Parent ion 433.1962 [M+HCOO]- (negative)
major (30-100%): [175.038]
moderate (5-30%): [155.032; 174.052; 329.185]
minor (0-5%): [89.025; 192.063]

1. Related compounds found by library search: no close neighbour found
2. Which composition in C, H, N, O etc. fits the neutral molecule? C19H27F3N2O3
3. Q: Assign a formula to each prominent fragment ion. 329.185 C17H24F3N2O-, 175.038 C8H6F3O-, 155.032 C8H5F2O-
4. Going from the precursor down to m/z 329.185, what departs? C3H4O4
5. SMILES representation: Cc1cc(C(F)(F)F)ccc1OCC(=O)NCC1CN(CC(C)C)CCO1
6. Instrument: Bruker timsTOF Pro 2
7. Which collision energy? 40 eV
8. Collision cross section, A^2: 200.5
